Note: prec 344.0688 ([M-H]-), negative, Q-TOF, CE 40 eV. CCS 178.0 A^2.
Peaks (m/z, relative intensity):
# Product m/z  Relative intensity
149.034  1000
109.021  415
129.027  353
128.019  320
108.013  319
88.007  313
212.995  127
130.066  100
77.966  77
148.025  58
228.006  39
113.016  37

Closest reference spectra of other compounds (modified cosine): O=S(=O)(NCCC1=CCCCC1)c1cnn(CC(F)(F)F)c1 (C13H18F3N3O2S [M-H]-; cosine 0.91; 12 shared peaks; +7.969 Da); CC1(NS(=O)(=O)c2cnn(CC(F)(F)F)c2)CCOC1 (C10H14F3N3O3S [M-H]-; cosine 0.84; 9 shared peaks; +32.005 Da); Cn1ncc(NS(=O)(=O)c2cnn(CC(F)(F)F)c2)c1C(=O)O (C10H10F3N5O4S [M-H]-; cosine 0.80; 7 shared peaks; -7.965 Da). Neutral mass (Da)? 345.0759. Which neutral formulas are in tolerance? C14H14F3N3O2S (+0.6 ppm), C19H11F4NO (-4.6 ppm), C15H15F3NO3P (+5.5 ppm), C9H17FN3O8P (+6.8 ppm); 94 CHNOPSFCl formulas within 10 ppm. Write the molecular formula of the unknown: C14H14F3N3O2S. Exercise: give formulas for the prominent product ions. 149.034 C5H4F3N2-, 129.027 C5H3F2N2-, 109.021 C5H2FN2-. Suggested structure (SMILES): O=S(=O)(NCC1Cc2ccccc21)c1cnn(CC(F)(F)F)c1.
